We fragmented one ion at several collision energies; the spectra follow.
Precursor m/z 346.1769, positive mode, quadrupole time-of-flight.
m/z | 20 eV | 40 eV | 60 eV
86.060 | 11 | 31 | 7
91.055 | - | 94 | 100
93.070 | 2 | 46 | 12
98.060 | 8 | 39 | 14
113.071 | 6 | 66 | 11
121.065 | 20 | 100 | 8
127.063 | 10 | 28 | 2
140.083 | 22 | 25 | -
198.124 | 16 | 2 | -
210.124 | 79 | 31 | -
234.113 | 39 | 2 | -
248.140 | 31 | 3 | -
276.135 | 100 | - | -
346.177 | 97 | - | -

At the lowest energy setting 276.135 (C14H18N3O3+) is the base peak; at the highest, 91.055 (C7H7+) is.
1. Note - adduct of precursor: [M+H]+
2. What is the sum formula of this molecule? C18H23N3O4
3. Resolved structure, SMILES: Cc1ccc(OCC(=O)N2CCOC(c3noc(C(C)C)n3)C2)cc1
